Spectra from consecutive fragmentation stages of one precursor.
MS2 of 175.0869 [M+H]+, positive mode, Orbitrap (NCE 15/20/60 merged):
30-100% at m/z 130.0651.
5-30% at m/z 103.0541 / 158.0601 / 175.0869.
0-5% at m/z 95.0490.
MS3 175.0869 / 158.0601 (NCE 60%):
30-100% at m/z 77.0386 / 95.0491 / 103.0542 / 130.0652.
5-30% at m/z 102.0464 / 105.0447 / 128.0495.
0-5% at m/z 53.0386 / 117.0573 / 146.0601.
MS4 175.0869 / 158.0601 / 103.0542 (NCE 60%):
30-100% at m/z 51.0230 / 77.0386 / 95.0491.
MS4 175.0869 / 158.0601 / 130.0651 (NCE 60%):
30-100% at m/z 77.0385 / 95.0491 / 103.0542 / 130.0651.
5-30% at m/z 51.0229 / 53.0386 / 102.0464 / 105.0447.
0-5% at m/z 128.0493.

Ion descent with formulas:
C10H11N2O+, minus H3N gives C10H8NO+, minus C2HNO gives C8H7+
C10H11N2O+, minus H3N gives C10H8NO+, minus CO gives C9H8N+
formula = C10H10N2O
class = Indoles
np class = Alkaloids / Tryptophan alkaloids / Simple indole alkaloids
smiles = NC(=O)Cc1c[nH]c2ccccc12
name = indole-3-acetamide
reported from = Pseudomonas savastanoi, Arabidopsis thaliana
